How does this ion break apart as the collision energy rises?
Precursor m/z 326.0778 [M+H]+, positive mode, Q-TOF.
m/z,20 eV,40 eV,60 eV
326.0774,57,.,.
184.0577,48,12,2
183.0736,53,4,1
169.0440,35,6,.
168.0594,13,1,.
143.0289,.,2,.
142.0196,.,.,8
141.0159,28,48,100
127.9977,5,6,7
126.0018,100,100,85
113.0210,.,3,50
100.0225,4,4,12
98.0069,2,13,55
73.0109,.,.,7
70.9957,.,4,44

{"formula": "C14H13F2N3O2S", "smiles": "Cc1ncsc1C(=O)NCCNC(=O)c1ccc(F)cc1F"}
